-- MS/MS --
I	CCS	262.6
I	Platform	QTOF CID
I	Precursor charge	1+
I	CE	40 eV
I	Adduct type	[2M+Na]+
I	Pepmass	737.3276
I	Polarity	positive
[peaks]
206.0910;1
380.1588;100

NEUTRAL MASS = 357.1689
FORMULA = C19H23N3O4
FRAGMENTS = 380.1588 C19H23N3NaO4+
SMILES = c12cc(OCC(=O)N3CC(OC)CC3c3nnc(C)o3)ccc1CCC2
